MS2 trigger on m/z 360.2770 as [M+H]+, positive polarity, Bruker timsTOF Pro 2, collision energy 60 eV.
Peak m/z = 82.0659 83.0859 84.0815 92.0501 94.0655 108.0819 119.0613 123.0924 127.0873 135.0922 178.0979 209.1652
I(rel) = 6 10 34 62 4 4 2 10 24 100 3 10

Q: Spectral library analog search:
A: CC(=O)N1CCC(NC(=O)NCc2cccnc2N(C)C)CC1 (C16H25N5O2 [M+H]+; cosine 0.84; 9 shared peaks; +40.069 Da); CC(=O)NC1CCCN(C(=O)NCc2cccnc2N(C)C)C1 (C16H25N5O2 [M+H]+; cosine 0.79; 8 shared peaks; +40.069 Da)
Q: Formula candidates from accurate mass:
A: C19H38ClN3O (-1.7 ppm), C20H33N5O (+3.4 ppm), C20H41NS2 (+4.7 ppm), C17H37N5OS (-6.0 ppm); 9 CHNOPSFCl formulas within 10 ppm
Q: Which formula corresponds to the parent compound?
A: C20H33N5O
Q: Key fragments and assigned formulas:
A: 209.1652 C12H21N2O+, 135.0922 C8H11N2+, 127.0873 C6H11N2O+, 123.0924 C7H11N2+, 92.0501 C6H6N+, 84.0815 C5H10N+, 83.0859 C6H11+, 82.0659 C5H8N+
Q: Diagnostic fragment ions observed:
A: 84.0815 = tetrahydropyridinium (piperidine type)
Q: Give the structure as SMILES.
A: CN(C)c1ncccc1CNC(=O)NC1CCN(C2CCCCC2)CC1
